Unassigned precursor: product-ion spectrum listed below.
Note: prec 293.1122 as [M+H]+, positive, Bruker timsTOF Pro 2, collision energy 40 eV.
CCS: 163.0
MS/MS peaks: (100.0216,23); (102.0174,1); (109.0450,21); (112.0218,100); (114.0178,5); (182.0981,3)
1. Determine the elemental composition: C15H17FN2OS
2. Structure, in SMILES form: CCN(CCc1nccs1)C(=O)Cc1cccc(F)c1
